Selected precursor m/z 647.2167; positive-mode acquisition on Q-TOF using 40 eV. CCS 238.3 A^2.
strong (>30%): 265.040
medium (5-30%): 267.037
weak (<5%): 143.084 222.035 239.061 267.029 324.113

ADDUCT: [2M+H]+
FORMULA: C13H17N5O3S
SMILES: CC(C)NC(=O)NC(=O)CSc1nnc(-c2ccco2)n1C
NAME: 1-(2-{[5-(furan-2-yl)-4-methyl-4H-1,2,4-triazol-3-yl]sulfanyl}acetyl)-3-(propan-2-yl)urea
